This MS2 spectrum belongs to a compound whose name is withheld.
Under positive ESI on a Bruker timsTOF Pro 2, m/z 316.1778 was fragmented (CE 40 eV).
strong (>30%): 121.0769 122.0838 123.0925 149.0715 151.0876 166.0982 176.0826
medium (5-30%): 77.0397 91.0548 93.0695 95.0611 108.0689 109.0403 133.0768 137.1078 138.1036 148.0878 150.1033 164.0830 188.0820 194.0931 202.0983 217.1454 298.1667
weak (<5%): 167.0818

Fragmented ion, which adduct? [M+H]+. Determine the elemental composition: C16H21N5O2. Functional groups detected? amide, pyrazole. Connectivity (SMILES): CCc1nnc(C)cc1C(=O)NC1CCOC1c1ccnn1C.
